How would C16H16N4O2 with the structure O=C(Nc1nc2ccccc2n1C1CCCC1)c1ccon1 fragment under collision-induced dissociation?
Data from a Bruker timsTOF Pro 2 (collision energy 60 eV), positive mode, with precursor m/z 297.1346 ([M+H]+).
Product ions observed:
90.0342 | 3
92.0498 | 7
105.0452 | 11
117.0450 | 7 C7H5N2+
132.0561 | 31 C7H6N3+
160.0511 | 100 C8H6N3O+
